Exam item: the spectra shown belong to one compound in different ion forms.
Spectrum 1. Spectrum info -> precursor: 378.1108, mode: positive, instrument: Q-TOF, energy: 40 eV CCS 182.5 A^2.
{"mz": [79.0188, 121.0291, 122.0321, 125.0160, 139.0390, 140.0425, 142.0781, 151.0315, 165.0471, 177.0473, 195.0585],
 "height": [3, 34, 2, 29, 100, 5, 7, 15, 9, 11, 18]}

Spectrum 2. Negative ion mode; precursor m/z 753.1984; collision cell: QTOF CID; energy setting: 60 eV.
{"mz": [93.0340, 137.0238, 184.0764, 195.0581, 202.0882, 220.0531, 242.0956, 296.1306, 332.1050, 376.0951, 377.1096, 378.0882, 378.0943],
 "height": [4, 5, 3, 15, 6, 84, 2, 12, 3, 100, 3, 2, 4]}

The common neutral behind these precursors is 377.1035 from 378.1108 as [M+H]+, 377.1028 from 753.1984 as [2M-H]-.
formula: C19H20ClNO5
fragments: from the [M+H]+ precursor, 195.0585 C11H12ClO+; 151.0315 C9H8Cl+; 139.0390 C7H7O3+; 125.0160 C7H6Cl+; 121.0291 C7H5O2+
smiles: Cc1oc(CNC(=O)C2(c3ccccc3Cl)CCOCC2)cc1C(=O)O
name: 5-({[4-(2-chlorophenyl)oxan-4-yl]formamido}methyl)-2-methylfuran-3-carboxylic acid
